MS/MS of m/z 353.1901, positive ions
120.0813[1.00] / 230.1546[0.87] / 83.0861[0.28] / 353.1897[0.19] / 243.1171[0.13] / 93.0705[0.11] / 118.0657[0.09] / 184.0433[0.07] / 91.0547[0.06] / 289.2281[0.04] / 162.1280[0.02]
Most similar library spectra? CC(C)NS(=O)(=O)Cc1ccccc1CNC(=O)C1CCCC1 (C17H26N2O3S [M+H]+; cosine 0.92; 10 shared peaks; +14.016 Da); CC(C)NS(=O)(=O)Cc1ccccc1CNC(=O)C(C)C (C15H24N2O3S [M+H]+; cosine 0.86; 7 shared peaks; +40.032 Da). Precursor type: [M+H]+. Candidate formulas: C18H28N2O3S (+2.2 ppm), C17H33ClO3S (-3.0 ppm), C11H22F6N6 (+5.1 ppm), C20H29ClO3 (+6.5 ppm); 46 CHNOPSFCl formulas within 10 ppm. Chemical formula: C18H28N2O3S. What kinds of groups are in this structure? amide; sulfonamide; benzene ring. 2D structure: CC(C)NS(=O)(=O)Cc1ccccc1CNC(=O)C1CCCCC1. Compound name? N-[(2-{[(propan-2-yl)sulfamoyl]methyl}phenyl)methyl]cyclohexanecarboxamide. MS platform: Bruker timsTOF Pro 2. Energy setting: stepped 20/40/60 eV. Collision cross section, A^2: 184.5.
